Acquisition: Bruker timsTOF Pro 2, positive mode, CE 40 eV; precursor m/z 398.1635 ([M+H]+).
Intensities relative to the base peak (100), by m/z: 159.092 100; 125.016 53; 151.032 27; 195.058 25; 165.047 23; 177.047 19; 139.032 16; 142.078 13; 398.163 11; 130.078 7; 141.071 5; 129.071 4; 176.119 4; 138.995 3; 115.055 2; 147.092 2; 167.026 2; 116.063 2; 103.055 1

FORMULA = C22H24ClN3O2
NAME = 4-(2-chlorophenyl)-N-[(1,5-dimethyl-1H-1,3-benzodiazol-2-yl)methyl]oxane-4-carboxamide
SMILES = Cc1ccc2c(c1)nc(CNC(=O)C1(c3ccccc3Cl)CCOCC1)n2C
